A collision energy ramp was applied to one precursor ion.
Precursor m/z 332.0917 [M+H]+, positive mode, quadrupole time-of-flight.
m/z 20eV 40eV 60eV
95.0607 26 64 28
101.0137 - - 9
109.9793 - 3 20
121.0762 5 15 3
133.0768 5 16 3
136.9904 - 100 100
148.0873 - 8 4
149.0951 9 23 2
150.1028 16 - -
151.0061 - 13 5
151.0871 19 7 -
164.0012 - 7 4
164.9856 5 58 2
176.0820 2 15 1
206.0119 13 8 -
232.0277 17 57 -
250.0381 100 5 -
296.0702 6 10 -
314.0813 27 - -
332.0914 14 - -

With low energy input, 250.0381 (C11H9ClN3O2+) is the prominent product ion; with high energy input, 136.9904 (C6H2ClN2+) is.
FRAGMENTS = 314.0813 C15H13ClN5O+; 296.0702 C15H11ClN5+; 250.0381 C11H9ClN3O2+; 232.0277 C11H7ClN3O+; 206.0119 C9H5ClN3O+; 176.0820 C9H10N3O+; 164.9856 C7H2ClN2O+; 151.0871 C8H11N2O+
FORMULA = C15H14ClN5O2
SMILES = Cn1cc(C2OCCC2NC(=O)c2ncc(C#N)cc2Cl)cn1
